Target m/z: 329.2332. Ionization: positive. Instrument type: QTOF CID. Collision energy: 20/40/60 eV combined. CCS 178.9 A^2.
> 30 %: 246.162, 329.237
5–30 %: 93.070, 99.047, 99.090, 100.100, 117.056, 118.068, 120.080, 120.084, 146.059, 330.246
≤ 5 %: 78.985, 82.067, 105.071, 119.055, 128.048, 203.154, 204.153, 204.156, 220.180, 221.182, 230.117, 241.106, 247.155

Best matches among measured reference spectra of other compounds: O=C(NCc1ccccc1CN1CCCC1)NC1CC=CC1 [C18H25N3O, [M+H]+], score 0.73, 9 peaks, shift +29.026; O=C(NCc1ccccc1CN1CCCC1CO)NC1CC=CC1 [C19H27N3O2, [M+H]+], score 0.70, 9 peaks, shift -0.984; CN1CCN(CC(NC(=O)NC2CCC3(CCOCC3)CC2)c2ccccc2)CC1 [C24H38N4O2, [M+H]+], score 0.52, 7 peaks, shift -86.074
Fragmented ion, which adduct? [M+H]+
Molecule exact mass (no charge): 328.2263
Molecular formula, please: C19H28N4O
Output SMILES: CN1CCN(Cc2ccccc2CNC(=O)NC2CC=CC2)CC1
